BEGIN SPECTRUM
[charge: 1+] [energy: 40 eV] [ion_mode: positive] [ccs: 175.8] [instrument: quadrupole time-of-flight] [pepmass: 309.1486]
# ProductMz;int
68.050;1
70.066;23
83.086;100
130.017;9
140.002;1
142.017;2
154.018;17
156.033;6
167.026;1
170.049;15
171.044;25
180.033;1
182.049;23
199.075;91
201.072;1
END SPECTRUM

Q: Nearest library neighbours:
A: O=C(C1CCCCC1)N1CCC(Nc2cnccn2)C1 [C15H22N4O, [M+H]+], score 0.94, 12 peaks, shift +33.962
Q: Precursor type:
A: [M+H]+
Q: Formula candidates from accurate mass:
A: C15H21ClN4O (+3.0 ppm), C13H25O6P (+7.9 ppm), C18H19F3O (+8.2 ppm), C16H16N6O (+9.0 ppm); 36 CHNOPSFCl formulas within 10 ppm
Q: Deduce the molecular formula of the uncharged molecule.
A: C15H21ClN4O
Q: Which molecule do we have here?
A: 5-chloro-N-(1-cyclohexanecarbonylpyrrolidin-3-yl)pyrimidin-2-amine
Q: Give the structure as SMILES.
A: O=C(C1CCCCC1)N1CCC(Nc2ncc(Cl)cn2)C1
